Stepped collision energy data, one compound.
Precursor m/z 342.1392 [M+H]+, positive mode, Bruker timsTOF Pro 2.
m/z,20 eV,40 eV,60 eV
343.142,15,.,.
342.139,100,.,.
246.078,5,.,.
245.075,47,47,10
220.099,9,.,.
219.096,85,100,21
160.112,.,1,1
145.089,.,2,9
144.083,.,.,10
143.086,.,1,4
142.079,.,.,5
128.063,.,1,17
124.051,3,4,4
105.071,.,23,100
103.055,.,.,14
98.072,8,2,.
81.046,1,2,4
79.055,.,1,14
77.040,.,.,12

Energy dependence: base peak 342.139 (C17H20N5OS+) at low CE -> 105.071 (C8H9+) at high CE.
{"fragments": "245.075 C13H13N2OS+, 219.096 C12H15N2S+, 105.071 C8H9+, 103.055 C8H7+, 79.055 C6H7+, 77.040 C6H5+", "formula": "C17H19N5OS", "smiles": "Cc1ccc(Cc2sc(NC(=O)Nc3c[nH]nc3C)nc2C)cc1", "name": "3-(3-methyl-1H-pyrazol-4-yl)-1-{4-methyl-5-[(4-methylphenyl)methyl]-1,3-thiazol-2-yl}urea"}
